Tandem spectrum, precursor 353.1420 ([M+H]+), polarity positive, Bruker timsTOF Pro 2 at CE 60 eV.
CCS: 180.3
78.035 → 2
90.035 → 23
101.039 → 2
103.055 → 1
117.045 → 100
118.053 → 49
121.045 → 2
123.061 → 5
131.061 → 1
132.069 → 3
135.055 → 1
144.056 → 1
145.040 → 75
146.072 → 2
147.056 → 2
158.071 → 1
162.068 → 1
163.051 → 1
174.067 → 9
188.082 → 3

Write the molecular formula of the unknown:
C19H17FN4O2
PRECURSOR_FORMULA:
C19H18FN4O2+
Does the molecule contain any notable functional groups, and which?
amide, lactam, benzene ring, pyridine, piperazine, imidazole, aryl fluoride
Proposed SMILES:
Cc1cc(F)ccc1C1C(=O)NCCN1C(=O)c1ccn2ccnc2c1
